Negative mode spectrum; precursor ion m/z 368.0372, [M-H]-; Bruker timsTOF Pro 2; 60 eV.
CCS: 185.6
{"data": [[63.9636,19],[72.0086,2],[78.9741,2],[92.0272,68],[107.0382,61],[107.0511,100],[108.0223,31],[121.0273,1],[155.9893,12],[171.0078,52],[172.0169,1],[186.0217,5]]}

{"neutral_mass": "369.0438", "formula": "C16H16ClNO5S", "rdbe": "9", "groups": "carboxylic acid; methoxy; sulfonamide; benzene ring; aryl chloride", "smiles": "COc1ccc(S(=O)(=O)NC(Cc2ccc(Cl)cc2)C(=O)O)cc1"}
